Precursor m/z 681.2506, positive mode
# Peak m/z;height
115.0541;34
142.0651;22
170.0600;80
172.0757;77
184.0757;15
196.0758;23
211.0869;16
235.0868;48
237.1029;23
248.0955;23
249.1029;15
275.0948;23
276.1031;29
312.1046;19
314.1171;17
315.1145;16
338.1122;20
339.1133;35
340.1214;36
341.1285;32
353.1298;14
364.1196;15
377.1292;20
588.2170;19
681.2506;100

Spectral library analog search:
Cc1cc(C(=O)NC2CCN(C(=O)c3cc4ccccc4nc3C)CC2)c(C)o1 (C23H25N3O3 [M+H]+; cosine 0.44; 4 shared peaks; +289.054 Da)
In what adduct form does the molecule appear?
[M+H]+
Formula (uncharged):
C44H32N4O4
Instrument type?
Orbitrap ID-X, MSn scans merged into one pseudo-MS2
Which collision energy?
NCE 20/40/60 merged
